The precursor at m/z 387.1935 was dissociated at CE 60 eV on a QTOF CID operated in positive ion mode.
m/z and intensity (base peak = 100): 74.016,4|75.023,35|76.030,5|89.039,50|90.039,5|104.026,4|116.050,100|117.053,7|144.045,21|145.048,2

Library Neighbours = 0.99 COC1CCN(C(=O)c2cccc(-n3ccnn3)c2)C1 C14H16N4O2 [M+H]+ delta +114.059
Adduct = [M+H]+
Neutral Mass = 386.1855
Formula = C22H22N6O
Rdbe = 15
Smiles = N#Cc1ccc(CN2CCCN(C(=O)c3cccc(-n4ccnn4)c3)CC2)cc1
